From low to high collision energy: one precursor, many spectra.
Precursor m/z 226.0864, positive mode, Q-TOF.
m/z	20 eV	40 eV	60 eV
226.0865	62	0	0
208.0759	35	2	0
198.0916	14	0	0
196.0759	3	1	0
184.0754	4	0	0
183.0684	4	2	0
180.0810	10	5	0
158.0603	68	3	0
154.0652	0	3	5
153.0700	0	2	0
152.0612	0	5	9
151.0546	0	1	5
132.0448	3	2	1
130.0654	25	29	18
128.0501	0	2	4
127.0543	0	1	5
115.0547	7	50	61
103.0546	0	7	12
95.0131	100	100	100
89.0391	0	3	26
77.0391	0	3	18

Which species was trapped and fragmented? [M+H-NH3]+
What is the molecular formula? C14H14N2O2
SMILES: c1cccc2c1N(C(=O)c1ccco1)CCC2N
